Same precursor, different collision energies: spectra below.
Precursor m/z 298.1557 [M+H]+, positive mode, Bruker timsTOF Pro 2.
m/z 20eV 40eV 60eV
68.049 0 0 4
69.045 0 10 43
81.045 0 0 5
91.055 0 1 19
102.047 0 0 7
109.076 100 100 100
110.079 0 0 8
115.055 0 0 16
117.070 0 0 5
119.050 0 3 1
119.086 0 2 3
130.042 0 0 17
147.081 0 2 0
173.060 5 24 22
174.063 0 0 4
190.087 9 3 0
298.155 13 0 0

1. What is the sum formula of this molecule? C17H19N3O2
2. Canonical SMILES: CCc1ccc2occ(C(=O)NC(C)(C)c3ncc[nH]3)c2c1
